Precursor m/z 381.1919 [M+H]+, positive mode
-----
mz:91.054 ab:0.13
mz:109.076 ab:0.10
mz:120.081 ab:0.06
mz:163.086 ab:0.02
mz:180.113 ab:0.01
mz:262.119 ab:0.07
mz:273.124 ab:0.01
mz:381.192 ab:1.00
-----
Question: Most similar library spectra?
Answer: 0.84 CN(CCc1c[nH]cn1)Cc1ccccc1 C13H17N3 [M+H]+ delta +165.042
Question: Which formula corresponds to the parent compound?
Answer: C21H24N4O3
Question: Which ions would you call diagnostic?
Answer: 91.054 = benzyl/tropylium
Question: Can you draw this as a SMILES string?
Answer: O=C(CCNC(=O)C1CC(=O)N(Cc2ccccc2)C1)NCc1cccnc1
Question: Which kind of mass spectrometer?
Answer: Orbitrap ID-X
Question: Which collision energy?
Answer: NCE 20%
